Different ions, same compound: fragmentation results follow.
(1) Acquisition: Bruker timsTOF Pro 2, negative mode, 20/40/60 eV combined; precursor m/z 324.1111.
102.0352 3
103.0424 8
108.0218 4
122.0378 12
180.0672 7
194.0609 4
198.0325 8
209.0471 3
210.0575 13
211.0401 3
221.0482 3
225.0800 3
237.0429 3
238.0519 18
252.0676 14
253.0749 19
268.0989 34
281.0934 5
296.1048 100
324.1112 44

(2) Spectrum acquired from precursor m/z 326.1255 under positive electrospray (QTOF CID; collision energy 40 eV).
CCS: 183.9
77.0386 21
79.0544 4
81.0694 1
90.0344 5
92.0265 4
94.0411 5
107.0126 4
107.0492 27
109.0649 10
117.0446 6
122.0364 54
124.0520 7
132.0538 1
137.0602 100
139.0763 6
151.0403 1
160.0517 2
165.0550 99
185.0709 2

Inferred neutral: 325.1184 from 324.1111 as [M-H]-; 325.1182 from 326.1255 as [M+H]+
- Elemental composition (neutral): C16H15N5O3
- Note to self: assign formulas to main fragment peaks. from the [M+H]+ precursor, 165.0550 C9H9O3+, 137.0602 C8H9O2+, 109.0649 C7H9O+, 107.0492 C7H7O+, 77.0386 C6H5+
- Top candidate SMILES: c1c(OC)cc(C(=O)Nc2cccc(-c3nnn[nH]3)c2)cc1OC
- Name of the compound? 3,5-dimethoxy-N-[3-(1H-1,2,3,4-tetrazol-5-yl)phenyl]benzamide
